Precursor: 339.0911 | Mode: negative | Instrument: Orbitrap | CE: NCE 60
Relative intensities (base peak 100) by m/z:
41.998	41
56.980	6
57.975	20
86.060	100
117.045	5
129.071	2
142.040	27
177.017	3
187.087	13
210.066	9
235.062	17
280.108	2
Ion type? [M-H]-. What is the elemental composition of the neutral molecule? C17H16N4O2S. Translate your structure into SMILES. o1c(-c2cccc(NC(=S)NC(=O)CCC)c2)nc2ncccc12.
